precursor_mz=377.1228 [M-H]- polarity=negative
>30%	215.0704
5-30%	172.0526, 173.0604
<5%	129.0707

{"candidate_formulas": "C16H14N10O2 (-0.1 ppm), C18H25F3OS2 (+0.5 ppm), C14H24FN4O3PS (+2.6 ppm), C21H19FN4S (-3.6 ppm), C19H22O8 (-3.7 ppm); 64 CHNOPSFCl formulas within 5 ppm", "formula": "C19H22O8", "fragments": "215.0704 C13H11O3-; 173.0604 C11H9O2-; 172.0526 C11H8O2-", "neutral_losses": "C6H10O5 (an anhydrohexose) to 215.0704", "class": "Organooxygen compounds / Carbohydrates and carbohydrate conjugates", "smiles": "CC(=O)c1c(C)cc2cccc(O)c2c1OC1OC(CO)C(O)C(O)C1O", "name": "Ethanone, 1-[1-(beta-D-glucopyranosyloxy)-8-hydroxy-3-methyl-2-naphthalenyl]-", "instrument": "Orbitrap ID-X", "collision_energy": "NCE 60%"}
